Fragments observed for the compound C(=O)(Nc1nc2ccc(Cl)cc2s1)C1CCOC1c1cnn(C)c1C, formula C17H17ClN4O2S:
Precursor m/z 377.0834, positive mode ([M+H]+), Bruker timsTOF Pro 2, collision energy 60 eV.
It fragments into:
- abundant, >30%: 109.0763 182.9781 183.9624 210.9727
- less abundant, 5-30%: 176.0044 184.9706
CCS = 184.7
